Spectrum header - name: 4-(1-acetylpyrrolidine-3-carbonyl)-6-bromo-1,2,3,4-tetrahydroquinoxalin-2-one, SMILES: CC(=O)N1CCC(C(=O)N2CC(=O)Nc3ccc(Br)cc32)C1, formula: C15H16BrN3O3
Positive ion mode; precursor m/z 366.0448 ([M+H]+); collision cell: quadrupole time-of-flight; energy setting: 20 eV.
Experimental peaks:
# high [above 30% of base peak]
98.060 [C5H8NO+] 140.071 [C7H10NO2+] 366.046 [C15H17BrN3O3+]
# mid [5-30%]
324.035 [C13H15BrN3O2+]
# low [below 5%]
226.982 [C8H8BrN2O+]
